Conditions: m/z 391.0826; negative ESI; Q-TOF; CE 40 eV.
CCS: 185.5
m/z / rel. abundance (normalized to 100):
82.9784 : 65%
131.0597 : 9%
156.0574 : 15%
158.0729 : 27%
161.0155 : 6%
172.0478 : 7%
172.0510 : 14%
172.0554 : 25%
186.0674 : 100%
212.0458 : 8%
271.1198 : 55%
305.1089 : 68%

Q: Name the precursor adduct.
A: [M+Cl]-
Q: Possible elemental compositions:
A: C10H13F5N8O (-0.1 ppm), C15H18F2N4O2S (+3.8 ppm), C12H14F2N8O3 (-7.0 ppm), C7H17ClF4N8O2 (+9.2 ppm); 98 CHNOPSFCl formulas within 10 ppm
Q: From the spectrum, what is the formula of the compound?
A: C15H18F2N4O2S
Q: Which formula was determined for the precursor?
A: C15H18ClF2N4O2S-
Q: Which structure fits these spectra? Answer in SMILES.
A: CC(C)NC(=O)CNC(=O)Cn1c(SC(F)F)nc2ccccc21
